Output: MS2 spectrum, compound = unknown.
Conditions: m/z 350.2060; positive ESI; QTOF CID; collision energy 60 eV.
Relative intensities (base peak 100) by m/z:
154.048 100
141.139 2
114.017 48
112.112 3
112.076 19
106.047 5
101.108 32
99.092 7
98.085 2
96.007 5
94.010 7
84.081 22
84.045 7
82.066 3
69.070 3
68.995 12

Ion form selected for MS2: [M+H]+
Empirical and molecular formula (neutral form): C16H26F3N3O2
Which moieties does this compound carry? amide, tertiary amine, piperazine, trifluoromethyl
Tentative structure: C(=O)(N1CCN(C2CCCC2)C(C)C1)C(C)(C)NC(=O)C(F)(F)F
